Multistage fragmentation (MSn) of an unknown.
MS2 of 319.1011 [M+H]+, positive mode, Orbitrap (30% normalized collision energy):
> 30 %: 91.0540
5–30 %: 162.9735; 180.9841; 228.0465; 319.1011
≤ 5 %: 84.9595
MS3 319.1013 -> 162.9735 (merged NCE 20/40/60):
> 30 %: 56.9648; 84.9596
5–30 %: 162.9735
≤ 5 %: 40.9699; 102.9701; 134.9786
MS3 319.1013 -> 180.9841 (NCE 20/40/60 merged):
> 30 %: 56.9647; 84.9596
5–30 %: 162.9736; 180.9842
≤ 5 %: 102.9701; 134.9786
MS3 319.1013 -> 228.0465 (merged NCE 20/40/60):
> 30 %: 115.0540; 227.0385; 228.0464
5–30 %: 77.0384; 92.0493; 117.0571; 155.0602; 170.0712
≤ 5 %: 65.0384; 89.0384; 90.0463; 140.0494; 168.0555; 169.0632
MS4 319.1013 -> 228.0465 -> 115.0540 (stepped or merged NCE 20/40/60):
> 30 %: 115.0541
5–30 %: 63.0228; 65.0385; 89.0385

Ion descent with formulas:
C18H15N4S+ -(C7H7)-> C11H8N4S+
Question: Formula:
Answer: C18H14N4S
Question: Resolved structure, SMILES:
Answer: c1ccc(CSc2nnc3ccc(-c4ccccc4)nn23)cc1
